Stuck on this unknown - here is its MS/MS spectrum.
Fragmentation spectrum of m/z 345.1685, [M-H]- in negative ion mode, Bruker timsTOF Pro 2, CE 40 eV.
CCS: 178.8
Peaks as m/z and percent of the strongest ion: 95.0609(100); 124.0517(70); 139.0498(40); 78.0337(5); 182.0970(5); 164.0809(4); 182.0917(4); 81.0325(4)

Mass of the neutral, [M-H]- basis: 345.1685 + 1.0073 = 346.1758 Da
Got 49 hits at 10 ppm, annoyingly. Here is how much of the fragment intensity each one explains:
C16H22N6O3 +1.3 ppm, 100%
C10H23N10O2P +4.2 ppm, 100%
C15H26N2O7 +5.1 ppm, 98%
C14H19FN10 -5.9 ppm, 100%
C16H22F4N4 -6.6 ppm, 98%
Both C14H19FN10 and C16H22N6O3 rationalize the MS/MS pattern to the same extent, and the correct formula is C16H22N6O3 (+1.3 ppm, RDBE 9).
Can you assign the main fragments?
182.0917 C8H12N3O2-, loss of C8H9N3O
139.0498 C6H7N2O2-, loss of C10H14N4O
124.0517 C5H6N3O-, loss of C11H15N3O2
95.0609 C5H7N2-, loss of C11H14N4O3
78.0337 C5H4N-, loss of C11H17N5O3
Fragment-to-structure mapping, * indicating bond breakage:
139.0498 *NCC1CN(C(*)=O)CCO1
124.0517 *Nc1nccn(C)c1=O
95.0609 *c1cc(CC)n[nH]1
With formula C16H22N6O3, the structure that explains the spectrum is CCc1cc(C(=O)N2CCOC(CNc3nccn(C)c3=O)C2)[nH]n1.
